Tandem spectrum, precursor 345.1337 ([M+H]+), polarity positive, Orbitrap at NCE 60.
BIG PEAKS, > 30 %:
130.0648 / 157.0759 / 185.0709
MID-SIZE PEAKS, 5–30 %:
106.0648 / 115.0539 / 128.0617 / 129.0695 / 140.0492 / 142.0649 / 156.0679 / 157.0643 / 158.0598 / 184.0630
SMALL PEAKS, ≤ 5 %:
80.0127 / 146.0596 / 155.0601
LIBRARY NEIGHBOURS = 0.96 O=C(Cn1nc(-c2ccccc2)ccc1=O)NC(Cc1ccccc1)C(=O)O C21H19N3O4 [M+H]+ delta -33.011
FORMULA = C20H16N4O2
PRECURSOR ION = C20H17N4O2+
SMILES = Cc1cccc(-c2noc(Cn3nc(-c4ccccc4)ccc3=O)n2)c1
